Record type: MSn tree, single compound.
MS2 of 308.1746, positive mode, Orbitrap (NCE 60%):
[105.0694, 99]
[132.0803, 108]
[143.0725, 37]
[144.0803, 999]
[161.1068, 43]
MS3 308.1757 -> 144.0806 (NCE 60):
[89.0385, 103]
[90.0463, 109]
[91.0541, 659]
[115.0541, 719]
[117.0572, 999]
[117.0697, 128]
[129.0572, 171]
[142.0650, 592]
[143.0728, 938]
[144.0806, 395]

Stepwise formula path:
C19H22N3O+ -(C9H12N2O)-> C10H10N+
Question: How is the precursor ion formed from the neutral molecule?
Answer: [M+H]+
Question: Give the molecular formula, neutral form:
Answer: C19H21N3O
Question: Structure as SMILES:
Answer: CC(NC(=O)N1CCC2Cc3ncccc3C21)c1ccccc1
